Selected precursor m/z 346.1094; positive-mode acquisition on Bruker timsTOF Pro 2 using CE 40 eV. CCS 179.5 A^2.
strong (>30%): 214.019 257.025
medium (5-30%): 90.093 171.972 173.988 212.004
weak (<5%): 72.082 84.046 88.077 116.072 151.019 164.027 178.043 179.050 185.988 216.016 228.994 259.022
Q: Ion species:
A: [M+H]+
Q: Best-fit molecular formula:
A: C15H21Cl2N3O2
Q: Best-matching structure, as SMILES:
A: CN(C(=O)NC1CCN(c2ccc(Cl)cc2Cl)C1)C(C)CO
